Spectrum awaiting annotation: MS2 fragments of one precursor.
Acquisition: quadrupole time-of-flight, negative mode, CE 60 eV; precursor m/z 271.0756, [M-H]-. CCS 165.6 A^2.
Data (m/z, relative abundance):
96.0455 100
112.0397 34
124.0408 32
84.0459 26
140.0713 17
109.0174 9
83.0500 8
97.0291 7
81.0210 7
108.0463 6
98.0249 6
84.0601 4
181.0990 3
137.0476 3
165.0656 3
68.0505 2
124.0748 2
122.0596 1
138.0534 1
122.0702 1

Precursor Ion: C11H15N2O4S-
Fragments: 140.0713 C7H10NO2-; 124.0408 C6H6NO2-; 112.0397 C5H6NO2-; 96.0455 C5H6NO-; 84.0459 C4H6NO-
Formula: C11H16N2O4S
Rdbe: 5
Groups: carboxylic acid; amide; lactam; thioether
Name: 3-(1-methyl-5-oxopyrrolidine-3-amido)thiolane-3-carboxylic acid
Smiles: CN1CC(C(=O)NC2(C(=O)O)CCSC2)CC1=O
